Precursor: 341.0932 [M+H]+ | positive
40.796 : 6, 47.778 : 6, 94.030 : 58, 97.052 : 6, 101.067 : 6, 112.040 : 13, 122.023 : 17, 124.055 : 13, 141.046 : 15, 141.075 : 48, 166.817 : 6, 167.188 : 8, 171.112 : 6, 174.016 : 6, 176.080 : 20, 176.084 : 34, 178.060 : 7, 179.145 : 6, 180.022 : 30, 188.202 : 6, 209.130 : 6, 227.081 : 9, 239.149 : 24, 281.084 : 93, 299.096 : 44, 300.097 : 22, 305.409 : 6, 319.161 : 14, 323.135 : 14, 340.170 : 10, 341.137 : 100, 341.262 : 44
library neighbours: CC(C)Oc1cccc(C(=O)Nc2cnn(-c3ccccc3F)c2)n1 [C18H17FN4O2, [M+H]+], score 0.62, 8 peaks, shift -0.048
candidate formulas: C15H18Cl2N4O (+0.5 ppm), C10H15ClF2N6O3 (-0.9 ppm), C8H19F3N4O3S2 (+2.5 ppm), C13H16F4N2O2S (-2.8 ppm), C15H17FN2O4S (-9.9 ppm); 101 CHNOPSFCl formulas within 10 ppm
formula: C15H18Cl2N4O
fragments: 176.080 C9H10N3O+, 141.075 C5H9N4O+, 122.023 C4H2N4O+, 97.052 C3H5N4+
smiles: CCn1cc(C(=O)NC(C)(C)Cc2ccc(Cl)cc2Cl)nn1
instrument: Bruker timsTOF Pro 2
collision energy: stepped 20/40/60 eV
ccs: 252.4
